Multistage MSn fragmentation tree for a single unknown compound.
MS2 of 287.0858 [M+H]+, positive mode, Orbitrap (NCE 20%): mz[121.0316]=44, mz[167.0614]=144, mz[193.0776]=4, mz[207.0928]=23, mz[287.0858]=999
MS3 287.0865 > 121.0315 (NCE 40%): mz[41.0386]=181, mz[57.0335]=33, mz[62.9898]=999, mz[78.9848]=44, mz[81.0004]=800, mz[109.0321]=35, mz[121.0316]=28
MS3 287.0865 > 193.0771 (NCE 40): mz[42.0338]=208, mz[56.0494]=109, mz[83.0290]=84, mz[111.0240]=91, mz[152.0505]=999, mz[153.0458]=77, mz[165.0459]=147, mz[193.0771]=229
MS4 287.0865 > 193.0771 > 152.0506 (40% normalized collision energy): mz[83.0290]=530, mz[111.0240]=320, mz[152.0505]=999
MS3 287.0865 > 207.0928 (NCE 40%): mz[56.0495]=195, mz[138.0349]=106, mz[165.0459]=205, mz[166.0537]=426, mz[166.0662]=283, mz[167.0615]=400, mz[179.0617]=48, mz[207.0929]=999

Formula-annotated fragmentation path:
C12H16FN2O3S+ -(C8H7FN2O)-> C4H9O2S+
C12H16FN2O3S+ -(C2H6O2S)-> C10H10FN2O+ -(C2H3N)-> C8H7FNO+
C12H16FN2O3S+ -(CH4O2S)-> C11H12FN2O+
Question: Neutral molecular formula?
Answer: C12H15FN2O3S
Question: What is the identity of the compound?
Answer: 4-fluoro-N-(1-methanesulfonylpropan-2-yl)-N-methyl-1,3-benzoxazol-2-amine
Question: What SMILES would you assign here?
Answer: CC(CS(C)(=O)=O)N(C)c1nc2c(F)cccc2o1
